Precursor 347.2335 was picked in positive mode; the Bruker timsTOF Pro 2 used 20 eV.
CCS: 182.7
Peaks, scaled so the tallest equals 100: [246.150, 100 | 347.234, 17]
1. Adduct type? [M+H]+
2. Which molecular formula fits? C20H30N2O3
3. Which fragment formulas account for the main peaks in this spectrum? 246.150 C15H20NO2+
4. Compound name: 2-(2-methoxyphenyl)-N-[(1R,2S)-2-(3-methoxypyrrolidin-1-yl)cyclopentyl]-N-methylacetamide
5. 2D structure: COc1ccccc1CC(=O)N(C)C1CCCC1N1CCC(OC)C1
